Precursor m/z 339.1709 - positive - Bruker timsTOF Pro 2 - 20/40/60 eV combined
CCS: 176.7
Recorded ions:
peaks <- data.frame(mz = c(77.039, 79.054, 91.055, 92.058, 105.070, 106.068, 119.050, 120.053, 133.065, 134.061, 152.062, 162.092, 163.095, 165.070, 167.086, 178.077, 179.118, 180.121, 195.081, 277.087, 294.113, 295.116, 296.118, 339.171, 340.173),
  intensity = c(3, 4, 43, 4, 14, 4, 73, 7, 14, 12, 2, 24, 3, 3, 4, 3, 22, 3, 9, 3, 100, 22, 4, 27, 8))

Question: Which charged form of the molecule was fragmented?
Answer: [M+H]+
Question: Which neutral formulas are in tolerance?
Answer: C20H22N2O3 (+1.7 ppm), C12H23F5N2O3 (+2.2 ppm), C15H22F4N2O2 (+5.6 ppm), C7H22ClF3N10 (-9.8 ppm); 44 CHNOPSFCl formulas within 10 ppm
Question: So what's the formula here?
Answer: C20H22N2O3
Question: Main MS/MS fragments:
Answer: 294.113 C18H16NO3+, 119.050 C8H7O+, 91.055 C7H7+
Question: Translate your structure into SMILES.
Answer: CCNC(=O)c1cccc(CNC(=O)C2COc3ccccc3C2)c1
